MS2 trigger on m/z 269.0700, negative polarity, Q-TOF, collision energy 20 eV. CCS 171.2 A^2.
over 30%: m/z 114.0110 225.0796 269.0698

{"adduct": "[M-H]-", "formula": "C12H15ClN2O3", "neutral_losses": "CO2 (carbon dioxide) to 225.0796", "name": "1-(4-chloro-1-methyl-1H-pyrrole-2-carbonyl)piperidine-3-carboxylic acid", "smiles": "Cn1cc(Cl)cc1C(=O)N1CCCC(C(=O)O)C1"}
